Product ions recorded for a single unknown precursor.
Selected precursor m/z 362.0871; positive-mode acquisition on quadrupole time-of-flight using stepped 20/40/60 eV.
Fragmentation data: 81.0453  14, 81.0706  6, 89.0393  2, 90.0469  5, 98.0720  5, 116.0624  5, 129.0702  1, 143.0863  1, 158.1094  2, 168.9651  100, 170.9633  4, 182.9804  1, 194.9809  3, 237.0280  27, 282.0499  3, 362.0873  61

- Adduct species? [M+H]+
- State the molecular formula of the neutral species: C17H20BrN3O
- Deduced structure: O=C(NCc1ncc[nH]1)C1(c2cccc(Br)c2)CCCCC1
